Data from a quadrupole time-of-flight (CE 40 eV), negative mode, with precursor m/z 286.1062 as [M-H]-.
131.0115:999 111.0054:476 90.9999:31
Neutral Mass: 287.1133
Candidate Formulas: C14H16F3NO2 (+0.6 ppm), C7H13F4N7O (+5.9 ppm), C11H17N3O6 (+6.1 ppm), C16H17NO4 (-7.9 ppm); 31 CHNOPSFCl formulas within 10 ppm
Formula: C14H16F3NO2
Rdbe: 6
Smiles: O=C(NCC(O)C1CCCC1)c1cc(F)c(F)c(F)c1
